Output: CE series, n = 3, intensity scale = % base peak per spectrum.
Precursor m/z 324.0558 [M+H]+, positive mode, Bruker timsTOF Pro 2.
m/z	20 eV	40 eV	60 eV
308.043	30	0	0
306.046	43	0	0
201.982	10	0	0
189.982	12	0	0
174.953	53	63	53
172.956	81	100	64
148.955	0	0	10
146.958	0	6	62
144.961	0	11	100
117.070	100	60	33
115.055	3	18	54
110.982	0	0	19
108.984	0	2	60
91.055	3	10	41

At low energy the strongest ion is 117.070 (C9H9+), but at high energy 144.961 (C6H3Cl2+) outgrows it.
Formula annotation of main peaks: 306.046 C16H14Cl2NO+, 189.982 C7H6Cl2NO+, 172.956 C7H3Cl2O+, 144.961 C6H3Cl2+, 117.070 C9H9+, 115.055 C9H7+, 108.984 C6H2Cl+, 91.055 C7H7+. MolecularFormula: C16H15Cl2NO2. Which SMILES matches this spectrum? O=C(NCC(O)Cc1ccccc1)c1c(Cl)cccc1Cl. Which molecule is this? 2,6-dichloro-N-(2-hydroxy-3-phenylpropyl)benzamide.
